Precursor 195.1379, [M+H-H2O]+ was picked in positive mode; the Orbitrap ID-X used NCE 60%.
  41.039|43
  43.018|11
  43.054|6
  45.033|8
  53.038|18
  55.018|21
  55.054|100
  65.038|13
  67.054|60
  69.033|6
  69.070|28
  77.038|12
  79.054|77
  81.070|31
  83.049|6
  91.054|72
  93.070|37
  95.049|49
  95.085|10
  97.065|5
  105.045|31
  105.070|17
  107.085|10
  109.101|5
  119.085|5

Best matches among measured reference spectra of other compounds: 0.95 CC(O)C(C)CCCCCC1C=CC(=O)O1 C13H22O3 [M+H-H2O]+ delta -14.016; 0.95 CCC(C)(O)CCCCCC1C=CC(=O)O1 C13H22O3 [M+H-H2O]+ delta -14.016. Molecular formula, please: C12H20O3. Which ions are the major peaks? 95.049 C6H7O+; 91.054 C7H7+; 79.054 C6H7+; 67.054 C5H7+; 55.054 C4H7+. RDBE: 3. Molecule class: Dihydrofurans / Furanones. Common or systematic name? 5-(6-Methyl-6-hydroxyheptyl)furan-2(5H)-one. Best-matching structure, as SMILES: CC(C)(O)CCCCCC1C=CC(=O)O1.
